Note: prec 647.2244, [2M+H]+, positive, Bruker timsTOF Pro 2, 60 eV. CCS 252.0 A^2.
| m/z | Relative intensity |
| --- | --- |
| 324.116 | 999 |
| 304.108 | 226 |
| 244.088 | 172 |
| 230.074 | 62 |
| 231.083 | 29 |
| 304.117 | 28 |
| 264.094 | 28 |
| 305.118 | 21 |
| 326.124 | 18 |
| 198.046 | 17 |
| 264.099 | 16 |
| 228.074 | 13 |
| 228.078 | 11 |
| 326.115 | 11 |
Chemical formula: C15H15F2N3O3
Compound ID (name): methyl 3-[difluoro(phenoxy)methyl]-5H,6H,7H,8H-[1,2,4]triazolo[4,3-a]pyridine-7-carboxylate
Annotated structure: COC(=O)C1CCn2c(nnc2C(F)(F)Oc2ccccc2)C1
